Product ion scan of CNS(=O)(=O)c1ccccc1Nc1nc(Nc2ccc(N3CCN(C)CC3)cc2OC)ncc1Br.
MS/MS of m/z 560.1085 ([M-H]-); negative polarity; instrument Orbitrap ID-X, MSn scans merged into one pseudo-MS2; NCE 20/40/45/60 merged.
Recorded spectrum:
Ion m/z: 78.918; 230.117; 371.161; 372.169; 400.188; 452.095; 453.103; 560.107
rel. int.: 88; 11; 4; 7; 7; 5; 5; 100
ann: Br-; -; -; -; -; -; C21H22BrN6O-; C23H27BrN7O3S-
